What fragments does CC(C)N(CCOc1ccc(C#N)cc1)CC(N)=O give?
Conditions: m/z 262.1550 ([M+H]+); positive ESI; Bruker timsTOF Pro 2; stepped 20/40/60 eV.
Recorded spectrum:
91.055|5 [C7H7+] 102.034|10 [C7H4N+] 116.050|4 [C8H6N+] 118.066|6 [C8H8N+] 119.049|3 [C8H7O+] 128.050|4 [C9H6N+] 146.060|12 [C9H8NO+] 175.087|100 [C10H11N2O+]
217.134|39 [C13H17N2O+] 220.109|18 [C11H14N3O2+] 262.155|19 [C14H20N3O2+]
Collision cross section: 167.5
